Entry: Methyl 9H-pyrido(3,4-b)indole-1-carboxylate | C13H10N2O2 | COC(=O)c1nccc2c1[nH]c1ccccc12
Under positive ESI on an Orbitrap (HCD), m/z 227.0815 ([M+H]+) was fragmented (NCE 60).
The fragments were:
Tall [> 30 %]: 140.0494; 167.0602 [C11H7N2+]
Medium [5–30 %]: 185.0709 [C11H9N2O+]
